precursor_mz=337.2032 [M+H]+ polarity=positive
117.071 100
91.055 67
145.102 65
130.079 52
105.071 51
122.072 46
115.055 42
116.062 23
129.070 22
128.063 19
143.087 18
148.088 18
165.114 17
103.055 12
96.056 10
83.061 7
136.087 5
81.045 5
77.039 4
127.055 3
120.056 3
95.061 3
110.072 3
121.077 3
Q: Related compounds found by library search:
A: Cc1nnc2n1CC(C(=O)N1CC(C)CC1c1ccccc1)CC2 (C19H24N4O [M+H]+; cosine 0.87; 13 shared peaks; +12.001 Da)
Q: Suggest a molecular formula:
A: C20H24N4O
Q: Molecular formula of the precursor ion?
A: C20H25N4O+
Q: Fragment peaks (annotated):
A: 145.102 C11H13+, 117.071 C9H9+, 91.055 C7H7+
Q: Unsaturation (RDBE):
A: 11
Q: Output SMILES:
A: O=C(C1CCc2ccccc2CC1)N1CCN(c2cccnn2)CC1
Q: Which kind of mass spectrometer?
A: Bruker timsTOF Pro 2
Q: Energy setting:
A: 60 eV
Q: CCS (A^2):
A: 188.8
